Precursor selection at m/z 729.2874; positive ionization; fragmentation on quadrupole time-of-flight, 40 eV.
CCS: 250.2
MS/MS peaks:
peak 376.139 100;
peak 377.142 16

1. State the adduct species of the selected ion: [2M+Na]+
2. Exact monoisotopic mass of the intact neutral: 353.1488
3. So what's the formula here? C18H19N5O3
